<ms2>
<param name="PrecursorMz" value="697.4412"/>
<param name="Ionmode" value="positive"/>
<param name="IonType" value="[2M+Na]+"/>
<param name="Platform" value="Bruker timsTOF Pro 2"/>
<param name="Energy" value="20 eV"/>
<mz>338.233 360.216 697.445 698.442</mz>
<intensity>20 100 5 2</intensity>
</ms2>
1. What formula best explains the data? C19H31NO4
2. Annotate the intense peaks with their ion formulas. 360.216 C19H31NNaO4+
3. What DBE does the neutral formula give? 5
